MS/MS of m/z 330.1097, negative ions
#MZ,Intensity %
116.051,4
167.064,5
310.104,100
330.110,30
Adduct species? [M-H]-
Empirical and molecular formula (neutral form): C14H19F2N3O2S
Precursor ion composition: C14H18F2N3O2S-
What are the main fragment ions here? 310.104 C14H17FN3O2S-; 167.064 C8H11N2S-; 116.051 C5H7FNO-
What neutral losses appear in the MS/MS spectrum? FH (hydrogen fluoride) to 310.104
Substructures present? urea, thiazole
Structure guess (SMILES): CC1CCc2nc(NC(=O)N3CCOCC(F)(F)C3)sc2C1
Identified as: 6,6-difluoro-N-(6-methyl-4,5,6,7-tetrahydro-1,3-benzothiazol-2-yl)-1,4-oxazepane-4-carboxamide
Which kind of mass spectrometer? Bruker timsTOF Pro 2
CE: 20 eV
CCS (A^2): 180.1
